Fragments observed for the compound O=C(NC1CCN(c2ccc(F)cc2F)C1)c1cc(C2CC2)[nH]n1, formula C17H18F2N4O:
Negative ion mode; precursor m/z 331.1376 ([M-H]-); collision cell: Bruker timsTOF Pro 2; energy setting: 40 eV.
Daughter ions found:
65.015 5
66.035 2
107.062 100
108.025 4
128.031 35
132.057 2
134.041 4
142.047 2
149.052 2
149.073 3
150.068 4
190.099 10
202.099 3
203.063 10
223.069 6
331.137 9
